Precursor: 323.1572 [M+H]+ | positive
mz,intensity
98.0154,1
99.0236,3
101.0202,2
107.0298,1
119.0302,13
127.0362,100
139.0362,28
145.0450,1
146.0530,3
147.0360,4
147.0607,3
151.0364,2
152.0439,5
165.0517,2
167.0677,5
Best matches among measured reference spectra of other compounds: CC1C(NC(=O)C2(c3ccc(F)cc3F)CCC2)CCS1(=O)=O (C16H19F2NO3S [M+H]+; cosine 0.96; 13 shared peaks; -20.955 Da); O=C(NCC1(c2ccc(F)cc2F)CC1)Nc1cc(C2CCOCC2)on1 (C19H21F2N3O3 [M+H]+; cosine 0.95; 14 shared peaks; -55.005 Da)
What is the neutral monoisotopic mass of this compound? 322.1493
Formula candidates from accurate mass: C10H20F2N8S (-0.1 ppm), C17H20F2N2O2 (+2.0 ppm), C12H18F4N6 (-9.3 ppm); 36 CHNOPSFCl formulas within 10 ppm
What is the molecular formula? C17H20F2N2O2
Precursor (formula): C17H21F2N2O2+
Major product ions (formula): 152.0439 C9H6F2+, 139.0362 C8H5F2+, 127.0362 C7H5F2+
Suggested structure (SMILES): CC1CN(C(=O)C2(c3ccc(F)cc3F)CCC2)CC1C(N)=O
Structure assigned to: (3S,4S)-1-[1-(2,4-difluorophenyl)cyclobutanecarbonyl]-4-methylpyrrolidine-3-carboxamide
Instrument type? Bruker timsTOF Pro 2
Energy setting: 60 eV
Collision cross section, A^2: 168.7
